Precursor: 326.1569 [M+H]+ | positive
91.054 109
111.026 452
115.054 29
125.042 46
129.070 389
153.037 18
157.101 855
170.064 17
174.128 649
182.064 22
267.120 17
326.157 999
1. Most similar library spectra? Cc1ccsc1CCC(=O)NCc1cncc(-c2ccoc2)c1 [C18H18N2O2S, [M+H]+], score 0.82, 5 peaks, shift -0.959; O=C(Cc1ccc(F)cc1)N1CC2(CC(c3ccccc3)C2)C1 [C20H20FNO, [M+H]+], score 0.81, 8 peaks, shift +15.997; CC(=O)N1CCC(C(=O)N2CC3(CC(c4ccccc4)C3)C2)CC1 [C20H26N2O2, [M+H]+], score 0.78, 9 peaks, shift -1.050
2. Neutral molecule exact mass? 325.1500
3. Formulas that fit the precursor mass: C10H21F2N7OS (0.0 ppm), C12H19N7O4 (-0.7 ppm), C20H23NOS (-1.3 ppm), C11H23N3O8 (+3.4 ppm), C17H24FNO2S (-4.8 ppm); 15 CHNOPSFCl formulas within 5 ppm
4. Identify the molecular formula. C20H23NOS
5. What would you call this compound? 3-(3-methylthiophen-2-yl)-1-{6-phenyl-2-azaspiro[3.3]heptan-2-yl}propan-1-one
6. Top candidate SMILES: Cc1ccsc1CCC(=O)N1CC2(CC(c3ccccc3)C2)C1
7. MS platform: Orbitrap ID-X
8. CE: NCE 20%
